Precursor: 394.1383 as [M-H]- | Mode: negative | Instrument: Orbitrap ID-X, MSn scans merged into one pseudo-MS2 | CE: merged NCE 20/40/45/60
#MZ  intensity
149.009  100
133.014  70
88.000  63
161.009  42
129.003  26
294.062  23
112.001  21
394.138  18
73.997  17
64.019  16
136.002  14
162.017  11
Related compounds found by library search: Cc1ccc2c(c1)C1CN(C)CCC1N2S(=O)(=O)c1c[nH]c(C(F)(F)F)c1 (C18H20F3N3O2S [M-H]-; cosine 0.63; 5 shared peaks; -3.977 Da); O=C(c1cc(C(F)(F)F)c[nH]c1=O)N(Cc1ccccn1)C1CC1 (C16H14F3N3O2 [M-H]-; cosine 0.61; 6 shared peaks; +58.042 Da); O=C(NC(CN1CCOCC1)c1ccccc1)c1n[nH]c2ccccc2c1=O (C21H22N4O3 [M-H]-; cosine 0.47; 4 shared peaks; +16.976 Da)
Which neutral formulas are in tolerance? C19H20F3N3O3 (-0.3 ppm), C17H25N5O2S2 (+1.5 ppm), C22H22FN3OS (-3.0 ppm), C15H22N7O4P (-3.8 ppm), C17H20ClF2N7 (+4.8 ppm); 68 CHNOPSFCl formulas within 5 ppm
Determine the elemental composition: C19H20F3N3O3
What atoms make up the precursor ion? C19H19F3N3O3-
Which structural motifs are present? amide, tertiary amine, benzene ring, pyridine, morpholine, trifluoromethyl
Enter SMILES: O=C(NC(CN1CCOCC1)c1ccccc1)c1cc(C(F)(F)F)c[nH]c1=O
